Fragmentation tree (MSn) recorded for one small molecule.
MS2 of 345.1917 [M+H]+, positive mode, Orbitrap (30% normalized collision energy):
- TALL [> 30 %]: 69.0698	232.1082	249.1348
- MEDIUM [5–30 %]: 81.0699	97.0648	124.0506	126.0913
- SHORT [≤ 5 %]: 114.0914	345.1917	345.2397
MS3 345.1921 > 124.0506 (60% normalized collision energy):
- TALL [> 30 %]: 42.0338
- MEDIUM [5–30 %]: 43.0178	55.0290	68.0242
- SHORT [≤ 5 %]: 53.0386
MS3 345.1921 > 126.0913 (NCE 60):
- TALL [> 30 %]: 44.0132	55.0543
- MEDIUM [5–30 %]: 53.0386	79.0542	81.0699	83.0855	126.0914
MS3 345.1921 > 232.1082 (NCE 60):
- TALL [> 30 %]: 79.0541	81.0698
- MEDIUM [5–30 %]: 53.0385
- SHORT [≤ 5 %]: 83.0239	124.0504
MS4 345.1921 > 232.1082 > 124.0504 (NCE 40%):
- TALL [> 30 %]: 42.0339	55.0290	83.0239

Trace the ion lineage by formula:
C18H25N4O3+ -(C13H19NO2)-> C5H6N3O+
C18H25N4O3+ -(C11H13N3O2)-> C7H12NO+
C18H25N4O3+ -(C6H11NO)-> C12H14N3O2+ -(C7H8O)-> C5H6N3O+
Question: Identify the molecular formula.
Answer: C18H24N4O3
Question: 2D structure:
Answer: C1CCCC1C(=O)NC1CCC(c2nc(-c3coc(C)n3)no2)CC1
